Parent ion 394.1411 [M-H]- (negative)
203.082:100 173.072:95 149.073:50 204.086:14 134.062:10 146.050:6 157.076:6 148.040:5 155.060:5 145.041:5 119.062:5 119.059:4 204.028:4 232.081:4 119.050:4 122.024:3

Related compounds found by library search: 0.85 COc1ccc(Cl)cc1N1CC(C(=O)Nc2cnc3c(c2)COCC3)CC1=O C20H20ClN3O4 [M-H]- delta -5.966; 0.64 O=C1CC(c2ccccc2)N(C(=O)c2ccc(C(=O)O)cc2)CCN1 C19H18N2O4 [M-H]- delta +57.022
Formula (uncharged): C21H21N3O5
What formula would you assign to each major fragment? 203.082 C11H11N2O2-; 173.072 C10H9N2O-; 155.060 C10H7N2-; 149.073 C8H9N2O-; 148.040 C8H6NO2-; 146.050 C8H6N2O-; 145.041 C8H5N2O-; 134.062 C8H8NO-
Suggested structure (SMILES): O=C(Nc1cnc2c(c1)COCC2)C1CC(=O)N(c2ccc3c(c2)OCCO3)C1
Any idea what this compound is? 1-(2,3-dihydro-1,4-benzodioxin-6-yl)-5-oxo-N-{5H,7H,8H-pyrano[4,3-b]pyridin-3-yl}pyrrolidine-3-carboxamide
Which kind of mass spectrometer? Bruker timsTOF Pro 2
Which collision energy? 60 eV
CCS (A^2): 217.4
